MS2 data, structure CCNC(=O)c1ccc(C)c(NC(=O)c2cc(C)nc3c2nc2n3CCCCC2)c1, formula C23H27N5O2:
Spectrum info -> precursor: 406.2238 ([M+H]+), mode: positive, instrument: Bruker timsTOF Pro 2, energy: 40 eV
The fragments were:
388.2135 (37), 361.1675 (10), 343.1573 (4), 317.1776 (14), 246.1243 (5), 228.1136 (100), 200.1190 (78), 133.0764 (5)
Collision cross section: 206.1
